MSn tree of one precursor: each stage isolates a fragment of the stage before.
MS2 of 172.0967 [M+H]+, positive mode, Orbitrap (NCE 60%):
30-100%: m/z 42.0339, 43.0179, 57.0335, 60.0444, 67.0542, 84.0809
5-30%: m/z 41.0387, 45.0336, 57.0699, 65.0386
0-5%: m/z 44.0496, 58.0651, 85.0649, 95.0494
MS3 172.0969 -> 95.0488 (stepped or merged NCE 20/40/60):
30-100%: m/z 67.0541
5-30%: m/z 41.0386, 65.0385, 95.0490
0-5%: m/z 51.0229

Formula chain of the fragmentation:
C8H14NO3+ -(C2H7NO2)-> C6H7O+
Formula	C8H13NO3
Smiles	CC(=O)NC(C)(C(=O)O)C1CC1
